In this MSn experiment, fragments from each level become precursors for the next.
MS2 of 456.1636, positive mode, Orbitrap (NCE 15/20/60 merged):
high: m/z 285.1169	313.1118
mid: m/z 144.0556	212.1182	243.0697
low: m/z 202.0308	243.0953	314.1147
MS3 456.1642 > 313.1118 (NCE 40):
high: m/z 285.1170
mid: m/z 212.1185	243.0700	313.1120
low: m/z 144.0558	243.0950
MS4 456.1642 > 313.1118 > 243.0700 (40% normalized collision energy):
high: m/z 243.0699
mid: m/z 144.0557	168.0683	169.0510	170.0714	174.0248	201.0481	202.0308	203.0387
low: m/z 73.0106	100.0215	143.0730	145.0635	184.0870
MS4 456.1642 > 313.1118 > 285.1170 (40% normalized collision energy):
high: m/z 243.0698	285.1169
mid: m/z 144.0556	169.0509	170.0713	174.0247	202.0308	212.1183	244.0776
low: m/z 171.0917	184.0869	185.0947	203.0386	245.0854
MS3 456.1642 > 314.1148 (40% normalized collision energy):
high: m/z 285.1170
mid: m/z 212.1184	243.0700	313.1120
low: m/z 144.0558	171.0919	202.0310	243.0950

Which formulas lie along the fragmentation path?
C21H26N7OS2+ -(C5H9N3S)-> C16H17N4OS+ -(C4H6O)-> C12H11N4S+
C21H26N7OS2+ -(C5H9N3S)-> C16H17N4OS+ -(CO)-> C15H17N4S+
Adduct	[M+H]+
Formula	C21H25N7OS2
Smiles	C(=O)(Nc1nnc(CCC)s1)C(CC)Sc1nnc2c3ccccc3n(CCC)c2n1
